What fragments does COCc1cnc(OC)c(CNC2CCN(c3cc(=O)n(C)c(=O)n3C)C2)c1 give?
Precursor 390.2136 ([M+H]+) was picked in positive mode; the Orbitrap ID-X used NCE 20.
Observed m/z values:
+++ (>30%): [166.086 [C9H12NO2+] / 358.187 [C18H24N5O3+]]
++ (5-30%): [136.076 [C8H10NO+] / 390.214 [C19H28N5O4+]]
+ (<5%): [191.118 [C11H15N2O+] / 208.108 [C10H14N3O2+] / 315.182]
